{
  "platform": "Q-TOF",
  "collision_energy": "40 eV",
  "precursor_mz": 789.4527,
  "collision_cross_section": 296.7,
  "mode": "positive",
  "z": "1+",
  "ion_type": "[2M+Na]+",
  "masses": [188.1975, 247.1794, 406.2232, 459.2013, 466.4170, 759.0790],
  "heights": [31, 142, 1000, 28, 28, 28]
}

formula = C21H29N5O2
smiles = C(c1ccccc1OC)C1CCN(C(=O)c2cn(C3CCNCC3)nn2)CC1
